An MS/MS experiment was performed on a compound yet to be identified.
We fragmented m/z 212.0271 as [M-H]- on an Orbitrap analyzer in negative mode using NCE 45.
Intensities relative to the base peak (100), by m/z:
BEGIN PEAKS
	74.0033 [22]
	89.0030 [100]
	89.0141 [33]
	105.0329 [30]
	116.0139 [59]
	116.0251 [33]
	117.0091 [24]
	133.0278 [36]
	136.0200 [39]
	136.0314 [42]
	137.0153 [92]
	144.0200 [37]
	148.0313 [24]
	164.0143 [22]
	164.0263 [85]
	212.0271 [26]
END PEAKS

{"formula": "C8H5F2N3O2", "smiles": "O=C(O)c1cnc2ccnn2c1C(F)F"}
